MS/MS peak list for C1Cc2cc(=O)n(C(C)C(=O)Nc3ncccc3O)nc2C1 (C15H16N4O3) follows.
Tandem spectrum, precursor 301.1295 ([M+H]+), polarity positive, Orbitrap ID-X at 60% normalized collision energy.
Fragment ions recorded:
mz = [191.081,163.086,137.071,111.055]
relInt = [0.050,1.000,0.059,0.058]
label = ["C10H11N2O2+","C9H11N2O+","C7H9N2O+","C5H7N2O+"]
